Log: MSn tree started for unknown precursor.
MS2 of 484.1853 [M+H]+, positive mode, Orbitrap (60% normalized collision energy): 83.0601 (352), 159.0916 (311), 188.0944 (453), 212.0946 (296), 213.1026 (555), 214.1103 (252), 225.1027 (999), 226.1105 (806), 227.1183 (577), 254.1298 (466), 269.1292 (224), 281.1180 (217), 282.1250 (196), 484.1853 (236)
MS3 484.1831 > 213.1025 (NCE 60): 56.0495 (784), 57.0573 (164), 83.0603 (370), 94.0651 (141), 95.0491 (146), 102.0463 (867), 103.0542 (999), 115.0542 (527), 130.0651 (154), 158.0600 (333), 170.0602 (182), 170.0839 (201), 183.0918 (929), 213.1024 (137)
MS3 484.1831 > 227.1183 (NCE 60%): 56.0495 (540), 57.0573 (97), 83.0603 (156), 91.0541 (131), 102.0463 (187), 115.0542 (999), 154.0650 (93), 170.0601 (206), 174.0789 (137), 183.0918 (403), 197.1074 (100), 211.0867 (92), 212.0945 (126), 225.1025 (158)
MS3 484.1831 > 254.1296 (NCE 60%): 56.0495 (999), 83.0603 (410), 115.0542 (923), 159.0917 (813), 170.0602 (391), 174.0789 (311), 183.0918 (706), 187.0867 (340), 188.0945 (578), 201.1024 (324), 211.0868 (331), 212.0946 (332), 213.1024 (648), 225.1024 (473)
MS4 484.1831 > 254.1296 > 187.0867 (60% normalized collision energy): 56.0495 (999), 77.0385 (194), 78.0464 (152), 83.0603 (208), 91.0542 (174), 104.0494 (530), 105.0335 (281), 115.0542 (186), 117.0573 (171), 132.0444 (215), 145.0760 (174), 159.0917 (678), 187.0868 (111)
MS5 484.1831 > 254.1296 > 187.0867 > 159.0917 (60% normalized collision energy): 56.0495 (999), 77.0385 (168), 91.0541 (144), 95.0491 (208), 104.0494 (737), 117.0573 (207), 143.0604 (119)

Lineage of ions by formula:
C26H25F3N3O3+ -(C13H12F3NO2)-> C13H13N2O+
C26H25F3N3O3+ -(C12H10F3NO2)-> C14H15N2O+
MolecularFormula: C26H24F3N3O3
Compound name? gamma-Secretase Modulators
Deduced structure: COc1cc(C=C2CCC3COCC(c4cc(F)c(F)c(F)c4)N3C2=O)ccc1-n1cnc(C)c1
